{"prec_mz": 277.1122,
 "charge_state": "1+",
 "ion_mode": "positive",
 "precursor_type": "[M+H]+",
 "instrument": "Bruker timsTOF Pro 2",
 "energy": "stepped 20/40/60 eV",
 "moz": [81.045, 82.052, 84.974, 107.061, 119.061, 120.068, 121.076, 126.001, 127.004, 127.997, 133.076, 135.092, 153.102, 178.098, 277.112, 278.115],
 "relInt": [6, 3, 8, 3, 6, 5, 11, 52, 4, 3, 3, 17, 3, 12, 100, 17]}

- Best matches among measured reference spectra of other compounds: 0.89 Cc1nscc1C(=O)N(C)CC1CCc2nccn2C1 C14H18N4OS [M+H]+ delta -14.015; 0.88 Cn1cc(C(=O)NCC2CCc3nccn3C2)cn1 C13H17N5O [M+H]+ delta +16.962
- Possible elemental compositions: C13H16N4OS (+1.6 ppm), C8H11F3N8 (-3.5 ppm), C18H13FN2 (-4.9 ppm), C7H18F2N4O3S (-6.7 ppm), C9H16N4O6 (-7.5 ppm); 24 CHNOPSFCl formulas within 10 ppm
- Determine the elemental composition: C13H16N4OS
- For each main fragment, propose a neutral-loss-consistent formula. 178.098 C9H12N3O+, 135.092 C8H11N2+, 133.076 C8H9N2+, 126.001 C5H4NOS+, 121.076 C7H9N2+, 120.068 C7H8N2+, 119.061 C7H7N2+, 81.045 C4H5N2+
- Structure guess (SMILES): Cc1nscc1C(=O)NCC1CCc2nccn2C1
- Name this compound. N-({5H,6H,7H,8H-imidazo[1,2-a]pyridin-6-yl}methyl)-3-methyl-1,2-thiazole-4-carboxamide
